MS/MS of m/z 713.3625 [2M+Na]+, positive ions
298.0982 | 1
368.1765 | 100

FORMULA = C16H25F2N3O3
INSTRUMENT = Bruker timsTOF Pro 2
COLLISION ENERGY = 40 eV
CCS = 258.8
